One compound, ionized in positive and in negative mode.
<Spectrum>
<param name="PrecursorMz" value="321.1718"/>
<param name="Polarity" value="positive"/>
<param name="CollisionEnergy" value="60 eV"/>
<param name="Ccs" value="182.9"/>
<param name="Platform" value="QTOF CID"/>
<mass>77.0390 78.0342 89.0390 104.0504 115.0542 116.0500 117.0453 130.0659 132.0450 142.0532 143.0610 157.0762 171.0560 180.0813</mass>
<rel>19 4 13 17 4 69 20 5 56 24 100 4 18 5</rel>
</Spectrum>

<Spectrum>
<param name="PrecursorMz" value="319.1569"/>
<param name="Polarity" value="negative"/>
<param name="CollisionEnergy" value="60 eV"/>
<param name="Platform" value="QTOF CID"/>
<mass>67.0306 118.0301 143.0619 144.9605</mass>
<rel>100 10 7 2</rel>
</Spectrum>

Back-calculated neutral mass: 320.1645 from 321.1718 as [M+H]+, 320.1642 from 319.1569 as [M-H]-.
Formula	C19H20N4O
Fragments	from the [M+H]+ precursor, 143.0610 C9H7N2+; 142.0532 C9H6N2+; 132.0450 C8H6NO+; 117.0453 C7H5N2+; 116.0500 C8H6N+
Smiles	CCNCc1ccccc1NC(=O)c1cccc(-n2cccn2)c1
